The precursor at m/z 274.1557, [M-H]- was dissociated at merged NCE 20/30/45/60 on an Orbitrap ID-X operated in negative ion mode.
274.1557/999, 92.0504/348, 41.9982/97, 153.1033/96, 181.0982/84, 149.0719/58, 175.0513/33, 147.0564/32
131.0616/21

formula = C15H21N3O2
precursor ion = C15H20N3O2-
fragments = 153.1033 C8H13N2O-; 92.0504 C6H6N-; 41.9982 CNO-
groups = amide, pyridine
smiles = Cc1ncccc1C(=O)NCC(=O)NC1CCCCC1
